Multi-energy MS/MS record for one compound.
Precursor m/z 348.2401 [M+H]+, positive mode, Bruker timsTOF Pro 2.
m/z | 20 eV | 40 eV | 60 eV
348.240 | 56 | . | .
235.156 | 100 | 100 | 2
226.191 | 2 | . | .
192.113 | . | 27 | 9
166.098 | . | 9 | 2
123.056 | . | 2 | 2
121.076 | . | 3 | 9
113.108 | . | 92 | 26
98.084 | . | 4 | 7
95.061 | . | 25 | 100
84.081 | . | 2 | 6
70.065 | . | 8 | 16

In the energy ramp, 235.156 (C12H19N4O+) starts as the base peak and 95.061 (C5H7N2+) ends as it.
Question: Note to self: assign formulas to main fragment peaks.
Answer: 235.156 C12H19N4O+; 192.113 C10H14N3O+; 113.108 C6H13N2+; 95.061 C5H7N2+; 70.065 C4H8N+
Question: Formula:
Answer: C18H29N5O2
Question: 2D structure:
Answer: CC(C(=O)N1CCCCC1)N1CCN(C(=O)Cc2cnn(C)c2)CC1
Question: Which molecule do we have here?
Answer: 2-{4-[2-(1-methyl-1H-pyrazol-4-yl)acetyl]piperazin-1-yl}-1-(piperidin-1-yl)propan-1-one
